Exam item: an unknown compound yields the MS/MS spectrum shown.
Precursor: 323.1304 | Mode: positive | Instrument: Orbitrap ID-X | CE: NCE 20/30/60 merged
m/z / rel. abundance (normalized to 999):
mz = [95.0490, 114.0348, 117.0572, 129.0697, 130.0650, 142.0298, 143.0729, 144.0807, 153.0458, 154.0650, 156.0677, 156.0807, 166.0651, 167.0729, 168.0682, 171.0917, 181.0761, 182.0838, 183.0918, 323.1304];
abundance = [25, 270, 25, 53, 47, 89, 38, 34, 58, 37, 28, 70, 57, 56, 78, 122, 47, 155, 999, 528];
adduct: [M+H]+
formula: C18H15FN4O
smiles: O=C(c1ccc(F)cn1)N1CCc2c(cnn2-c2ccccc2)C1
